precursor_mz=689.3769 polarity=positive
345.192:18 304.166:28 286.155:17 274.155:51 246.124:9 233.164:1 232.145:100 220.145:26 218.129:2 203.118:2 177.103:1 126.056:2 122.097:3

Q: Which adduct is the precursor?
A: [2M+H]+
Q: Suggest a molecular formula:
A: C18H24N4O3
Q: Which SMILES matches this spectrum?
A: O=C(C)N1CC(C(=O)N2CC3CCCC3(c3nnc(C4CC4)o3)C2)C1
Q: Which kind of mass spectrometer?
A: Bruker timsTOF Pro 2
Q: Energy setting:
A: 60 eV
Q: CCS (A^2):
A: 253.6
